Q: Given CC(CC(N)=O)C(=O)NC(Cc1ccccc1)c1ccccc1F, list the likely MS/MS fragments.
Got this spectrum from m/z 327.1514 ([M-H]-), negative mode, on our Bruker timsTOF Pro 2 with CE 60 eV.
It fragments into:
Abundant, over 30%:
111.0563 112.0399
Less abundant, 5 to 30%:
195.0807 97.0167
Low abundance, up to 5%:
118.0294 193.0684 165.0711 93.0334 118.0648
CCS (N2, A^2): 178.5
